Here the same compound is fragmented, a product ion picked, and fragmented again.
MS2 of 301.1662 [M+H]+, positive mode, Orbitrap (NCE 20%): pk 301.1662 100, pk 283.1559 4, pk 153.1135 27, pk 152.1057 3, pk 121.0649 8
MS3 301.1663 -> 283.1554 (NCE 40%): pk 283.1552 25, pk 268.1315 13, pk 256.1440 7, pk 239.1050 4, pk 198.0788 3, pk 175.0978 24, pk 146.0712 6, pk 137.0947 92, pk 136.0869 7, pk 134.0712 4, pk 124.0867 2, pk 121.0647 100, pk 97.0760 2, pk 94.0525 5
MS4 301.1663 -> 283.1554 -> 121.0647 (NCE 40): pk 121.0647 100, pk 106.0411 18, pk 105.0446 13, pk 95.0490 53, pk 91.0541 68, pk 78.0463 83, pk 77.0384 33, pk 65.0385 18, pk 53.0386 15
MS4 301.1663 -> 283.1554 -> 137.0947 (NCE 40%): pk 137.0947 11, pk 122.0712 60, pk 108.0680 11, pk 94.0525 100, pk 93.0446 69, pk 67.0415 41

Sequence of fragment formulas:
C16H21N4O2+ -(H2O)-> C16H19N4O+ -(C8H10N4)-> C8H9O+
C16H21N4O2+ -(H2O)-> C16H19N4O+ -(C9H8NO)-> C7H11N3+
Give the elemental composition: C16H20N4O2
Best-matching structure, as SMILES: COc1ccc(CC(=O)NCc2ccnc(N(C)C)n2)cc1
